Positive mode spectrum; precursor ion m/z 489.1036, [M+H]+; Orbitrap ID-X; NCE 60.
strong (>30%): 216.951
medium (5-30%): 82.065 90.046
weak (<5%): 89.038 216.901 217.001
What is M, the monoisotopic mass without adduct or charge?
488.0961
PRECURSOR_FORMULA:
C23H26IN2O2+
Main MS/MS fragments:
216.951 C7H6I+; 90.046 C7H6+; 82.065 C5H8N+
Assignment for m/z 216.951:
C7H6I+
The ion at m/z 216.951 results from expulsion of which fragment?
C16H20N2O2
Q: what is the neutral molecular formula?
C23H25IN2O2
Total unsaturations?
12
Groups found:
imide; tertiary amine; benzene ring; piperidine
Resolved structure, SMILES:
O=C1CCC(c2ccccc2)(C2CCN(Cc3ccc(I)cc3)CC2)C(=O)N1
What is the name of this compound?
mAChR-IN-1
